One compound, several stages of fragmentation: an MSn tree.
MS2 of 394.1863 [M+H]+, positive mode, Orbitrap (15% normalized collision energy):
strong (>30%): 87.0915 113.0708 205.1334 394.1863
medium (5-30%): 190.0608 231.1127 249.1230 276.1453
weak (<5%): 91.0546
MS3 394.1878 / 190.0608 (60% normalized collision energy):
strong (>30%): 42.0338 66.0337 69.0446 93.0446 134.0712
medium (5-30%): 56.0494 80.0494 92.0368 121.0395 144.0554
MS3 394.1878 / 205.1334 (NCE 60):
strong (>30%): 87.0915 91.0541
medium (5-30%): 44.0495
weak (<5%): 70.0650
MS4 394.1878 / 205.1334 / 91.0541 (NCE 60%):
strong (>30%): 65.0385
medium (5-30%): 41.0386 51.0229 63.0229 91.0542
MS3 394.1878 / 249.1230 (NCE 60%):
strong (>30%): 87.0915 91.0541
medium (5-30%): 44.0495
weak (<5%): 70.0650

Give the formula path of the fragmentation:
C21H24N5O3+, minus C12H16N2O gives C9H8N3O2+
C21H24N5O3+, minus C9H7N3O2 gives C12H17N2O+, minus C5H10N2O gives C7H7+
1. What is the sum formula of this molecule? C21H23N5O3
2. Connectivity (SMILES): Cn1cc(NC(=O)N2CCN(C(=O)Cc3ccccc3)CC2)c(-c2ccco2)n1
